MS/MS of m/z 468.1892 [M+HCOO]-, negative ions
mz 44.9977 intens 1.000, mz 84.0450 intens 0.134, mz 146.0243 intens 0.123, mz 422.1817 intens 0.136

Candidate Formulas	C22H25N5O4 (+0.8 ppm), C19H26FN5O5 (-1.9 ppm), C14H30Cl2F3N7 (+4.3 ppm), C22H28ClF2N3O (+5.0 ppm); 60 CHNOPSFCl formulas within 5 ppm
Formula	C22H25N5O4
Fragments	422.1817 C22H24N5O4-, 146.0243 C8H4NO2-, 84.0450 C4H6NO-
Neutral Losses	CH2O2 (formic acid from the adduct) to 422.1817
Smiles	CN1C(=O)CC(CNC(=O)CCCN2C(=O)c3ccccc3C2=O)C1c1nccn1C
Instrument	Orbitrap ID-X
Collision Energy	NCE 15%
